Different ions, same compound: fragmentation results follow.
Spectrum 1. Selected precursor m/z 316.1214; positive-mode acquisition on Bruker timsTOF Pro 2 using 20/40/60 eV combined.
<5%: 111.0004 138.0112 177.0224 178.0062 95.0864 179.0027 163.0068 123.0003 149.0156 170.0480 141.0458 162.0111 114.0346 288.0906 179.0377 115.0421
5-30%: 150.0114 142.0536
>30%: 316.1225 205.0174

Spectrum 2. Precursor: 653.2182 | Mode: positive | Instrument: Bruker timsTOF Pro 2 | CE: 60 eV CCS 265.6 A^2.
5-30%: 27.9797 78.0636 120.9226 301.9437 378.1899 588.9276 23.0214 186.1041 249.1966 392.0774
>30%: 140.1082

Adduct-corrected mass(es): 315.1141 from 316.1214 as [M+H]+; 315.1145 from 653.2182 as [2M+Na]+.
FORMULA: C17H18ClN3O
FRAGMENTS: from the [M+H]+ precursor, 205.0174 C10H6ClN2O+, 177.0224 C9H6ClN2+, 111.0004 C6H4Cl+
SMILES: O=C(c1cnn(-c2ccc(Cl)cc2)c1)N1CCC2(CCC2)C1
